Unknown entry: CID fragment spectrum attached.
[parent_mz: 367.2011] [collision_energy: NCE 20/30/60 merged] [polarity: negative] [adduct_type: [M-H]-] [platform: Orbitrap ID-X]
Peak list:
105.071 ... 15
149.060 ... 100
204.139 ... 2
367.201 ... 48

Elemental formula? C22H28N2O3
Structure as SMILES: COc1cccc(C(=O)NN(C(=O)c2cc(C)cc(C)c2)C(C)(C)C)c1C
What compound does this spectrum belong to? Methoxyfenozide
